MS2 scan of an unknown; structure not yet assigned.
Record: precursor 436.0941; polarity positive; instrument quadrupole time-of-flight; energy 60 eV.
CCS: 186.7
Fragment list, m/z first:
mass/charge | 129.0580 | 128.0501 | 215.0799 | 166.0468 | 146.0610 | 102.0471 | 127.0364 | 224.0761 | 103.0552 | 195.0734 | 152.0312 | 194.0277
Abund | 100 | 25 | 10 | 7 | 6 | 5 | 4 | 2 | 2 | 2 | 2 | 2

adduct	[M+H]+
formula	C20H16F3N3O3S
rdbe	13
groups	lactam, sulfonamide, benzene ring, pyridine, piperazine, trifluoromethyl
name	4-(quinoline-5-sulfonyl)-3-[4-(trifluoromethyl)phenyl]piperazin-2-one
smiles	O=C1NCCN(S(=O)(=O)c2cccc3ncccc23)C1c1ccc(C(F)(F)F)cc1
